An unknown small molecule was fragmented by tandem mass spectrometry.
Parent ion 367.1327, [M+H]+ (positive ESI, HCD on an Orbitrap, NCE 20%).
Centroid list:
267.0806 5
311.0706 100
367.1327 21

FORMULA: C17H20ClFN4O2
SMILES: N1(C(=O)OC(C)(C)C)CCN(c2ncnc3c(F)cc(Cl)cc23)CC1
NAME: tert-Butyl 4-(6-chloro-8-fluoroquinazolin-4-yl)piperazine-1-carboxylate
